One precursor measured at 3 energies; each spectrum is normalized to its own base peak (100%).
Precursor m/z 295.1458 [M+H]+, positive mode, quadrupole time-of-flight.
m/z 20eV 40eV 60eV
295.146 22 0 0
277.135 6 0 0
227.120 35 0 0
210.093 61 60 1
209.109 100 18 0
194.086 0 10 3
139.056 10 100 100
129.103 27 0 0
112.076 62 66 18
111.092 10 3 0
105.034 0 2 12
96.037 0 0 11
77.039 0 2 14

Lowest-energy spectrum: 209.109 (C11H14FN2O+) on top. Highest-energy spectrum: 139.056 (C8H8FO+) on top.
fragments	227.120 C11H16FN2O2+; 210.093 C11H13FNO2+; 209.109 C11H14FN2O+; 139.056 C8H8FO+; 129.103 C6H13N2O+; 112.076 C6H10NO+; 111.092 C6H11N2+; 96.037 C6H5F+
formula	C15H19FN2O3
smiles	COc1ccc(CC(=O)NCCNC(=O)C2CC2)cc1F
